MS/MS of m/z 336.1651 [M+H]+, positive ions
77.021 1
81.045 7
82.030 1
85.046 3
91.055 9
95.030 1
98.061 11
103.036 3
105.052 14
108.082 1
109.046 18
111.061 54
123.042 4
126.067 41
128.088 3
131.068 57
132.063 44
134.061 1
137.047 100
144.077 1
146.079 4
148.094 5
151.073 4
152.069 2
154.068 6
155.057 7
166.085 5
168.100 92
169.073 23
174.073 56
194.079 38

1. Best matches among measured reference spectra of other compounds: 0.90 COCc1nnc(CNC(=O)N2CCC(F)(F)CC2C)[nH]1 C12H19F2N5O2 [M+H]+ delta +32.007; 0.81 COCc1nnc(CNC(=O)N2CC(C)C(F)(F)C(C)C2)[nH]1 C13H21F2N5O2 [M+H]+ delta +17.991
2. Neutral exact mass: 335.1569
3. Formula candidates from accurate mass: C16H22FN5S (-0.5 ppm), C13H20F3N5O2 (+2.7 ppm), C11H25N7OS2 (+4.8 ppm), C12H26N5O2PS (+10.0 ppm); 33 CHNOPSFCl formulas within 10 ppm
4. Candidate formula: C13H20F3N5O2
5. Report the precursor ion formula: C13H21F3N5O2+
6. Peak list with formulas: 168.100 C7H13F3N+; 132.063 C6H8F2N+; 131.068 C7H9F2+
7. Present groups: methoxy; urea; piperidine; trifluoromethyl
8. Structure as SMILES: N1(C(=O)NCc2nnc(COC)[nH]2)CCCC(C(F)(F)F)C1C
9. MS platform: Bruker timsTOF Pro 2
10. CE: 40 eV
11. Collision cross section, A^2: 178.2
